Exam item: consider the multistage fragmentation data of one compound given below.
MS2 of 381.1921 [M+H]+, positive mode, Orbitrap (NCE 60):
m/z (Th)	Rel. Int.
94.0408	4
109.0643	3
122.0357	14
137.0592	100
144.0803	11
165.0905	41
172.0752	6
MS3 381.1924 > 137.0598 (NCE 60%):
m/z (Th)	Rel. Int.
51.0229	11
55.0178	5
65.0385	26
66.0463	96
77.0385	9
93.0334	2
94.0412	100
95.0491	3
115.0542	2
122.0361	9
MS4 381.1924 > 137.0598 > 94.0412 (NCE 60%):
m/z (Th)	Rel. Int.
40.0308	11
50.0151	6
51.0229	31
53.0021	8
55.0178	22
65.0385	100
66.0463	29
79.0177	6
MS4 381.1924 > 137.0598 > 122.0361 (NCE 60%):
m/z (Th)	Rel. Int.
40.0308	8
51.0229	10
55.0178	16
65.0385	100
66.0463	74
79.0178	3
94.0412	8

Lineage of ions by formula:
C21H25N4O3+ -(C13H16N4O)-> C8H9O2+ -(C2H3O)-> C6H6O+
C21H25N4O3+ -(C13H16N4O)-> C8H9O2+ -(CH3)-> C7H6O2+
FORMULA: C21H24N4O3
SMILES: CCOc1cc(CNC(=O)c2cn(-c3ccc(C)c(C)c3)nn2)ccc1OC
